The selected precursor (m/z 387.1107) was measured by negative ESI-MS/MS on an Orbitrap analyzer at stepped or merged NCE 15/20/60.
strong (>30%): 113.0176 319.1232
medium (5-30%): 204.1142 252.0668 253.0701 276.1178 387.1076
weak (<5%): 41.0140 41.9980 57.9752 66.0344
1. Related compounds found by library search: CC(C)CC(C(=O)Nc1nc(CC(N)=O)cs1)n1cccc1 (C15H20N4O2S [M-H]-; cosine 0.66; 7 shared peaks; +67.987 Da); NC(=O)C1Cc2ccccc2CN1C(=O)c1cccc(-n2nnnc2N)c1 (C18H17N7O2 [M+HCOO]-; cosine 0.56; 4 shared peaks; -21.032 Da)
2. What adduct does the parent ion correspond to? [M]-
3. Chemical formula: C23H17NO5
4. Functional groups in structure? carboxylic acid; imide; benzene ring
5. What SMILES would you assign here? c1(Oc2ccc(C)cc2)ccc2c(c1)C(=O)N(c1cc(C(=O)O)ccc1C)C2=O
